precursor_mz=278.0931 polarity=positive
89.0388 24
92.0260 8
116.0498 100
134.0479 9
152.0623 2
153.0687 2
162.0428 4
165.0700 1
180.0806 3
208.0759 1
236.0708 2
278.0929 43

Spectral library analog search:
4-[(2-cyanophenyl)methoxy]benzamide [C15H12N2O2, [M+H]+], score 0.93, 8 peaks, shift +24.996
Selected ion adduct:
[M+H]+
Candidate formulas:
C10H16ClF4NO (+0.6 ppm), C13H12FN3O3 (-1.6 ppm), C16H11N3O2 (+2.5 ppm), C11H17FNO4P (-7.6 ppm); 30 CHNOPSFCl formulas within 10 ppm
What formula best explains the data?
C16H11N3O2
Fragment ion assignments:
134.0479 C7H6N2O+; 116.0498 C8H6N+; 89.0388 C7H5+
Common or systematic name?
2-{[3-(1,3,4-oxadiazol-2-yl)phenoxy]methyl}benzonitrile
Molecular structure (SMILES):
O(Cc1ccccc1C#N)c1cccc(-c2nnco2)c1
Which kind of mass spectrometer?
Bruker timsTOF Pro 2
Collision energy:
20/40/60 eV combined
Collision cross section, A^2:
156.5
